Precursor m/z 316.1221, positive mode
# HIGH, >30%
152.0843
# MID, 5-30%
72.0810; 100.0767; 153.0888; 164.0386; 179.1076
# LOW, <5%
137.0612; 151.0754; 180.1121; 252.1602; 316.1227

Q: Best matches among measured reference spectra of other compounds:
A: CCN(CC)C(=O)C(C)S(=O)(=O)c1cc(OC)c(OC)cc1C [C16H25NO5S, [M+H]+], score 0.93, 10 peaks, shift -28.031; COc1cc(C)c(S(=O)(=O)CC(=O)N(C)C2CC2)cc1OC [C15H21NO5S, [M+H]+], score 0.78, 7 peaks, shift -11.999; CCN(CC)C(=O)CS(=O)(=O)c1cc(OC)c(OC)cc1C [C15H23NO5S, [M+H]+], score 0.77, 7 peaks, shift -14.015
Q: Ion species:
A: [M+H]+
Q: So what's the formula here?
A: C14H21NO5S
Q: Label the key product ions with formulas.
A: 152.0843 C9H12O2+, 100.0767 C5H10NO+, 72.0810 C4H10N+
Q: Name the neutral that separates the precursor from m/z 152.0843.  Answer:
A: C5H10NO3S
Q: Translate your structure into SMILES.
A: COc1cc(C)c(S(=O)(=O)C(C)C(=O)N(C)C)cc1OC
Q: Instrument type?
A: Bruker timsTOF Pro 2
Q: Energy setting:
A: 20 eV
Q: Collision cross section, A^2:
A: 170.3
